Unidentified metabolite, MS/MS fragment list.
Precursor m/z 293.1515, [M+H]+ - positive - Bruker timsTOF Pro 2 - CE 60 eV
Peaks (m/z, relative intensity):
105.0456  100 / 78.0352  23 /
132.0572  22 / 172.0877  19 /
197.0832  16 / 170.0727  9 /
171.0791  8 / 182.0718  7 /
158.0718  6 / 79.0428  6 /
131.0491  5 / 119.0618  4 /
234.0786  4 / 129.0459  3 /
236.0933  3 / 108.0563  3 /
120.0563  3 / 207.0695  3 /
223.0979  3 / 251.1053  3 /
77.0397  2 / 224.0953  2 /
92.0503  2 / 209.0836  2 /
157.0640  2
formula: C16H16N6
name: 6-methyl-N-[1-(prop-2-en-1-yl)-1H-pyrazol-4-yl]-2-(pyridin-2-yl)pyrimidin-4-amine
smiles: C=CCn1cc(Nc2cc(C)nc(-c3ccccn3)n2)cn1
